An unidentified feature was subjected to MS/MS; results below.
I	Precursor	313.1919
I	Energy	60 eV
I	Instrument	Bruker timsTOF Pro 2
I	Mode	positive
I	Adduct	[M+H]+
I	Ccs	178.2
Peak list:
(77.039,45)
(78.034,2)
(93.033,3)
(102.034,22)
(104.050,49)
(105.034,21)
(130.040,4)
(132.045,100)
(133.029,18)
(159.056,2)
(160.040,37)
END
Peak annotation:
160.040 C9H6NO2+, 132.045 C8H6NO+, 105.034 C7H5O+, 104.050 C7H6N+, 102.034 C7H4N+, 77.039 C6H5+
Assign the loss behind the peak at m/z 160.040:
C10H19N
Indicative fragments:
77.039 = phenyl
Predicted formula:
C19H24N2O2
Substructure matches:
amide; benzene ring
Deduced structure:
O=C(Cc1noc2ccccc12)N(C1CCCC1)C1CCCC1
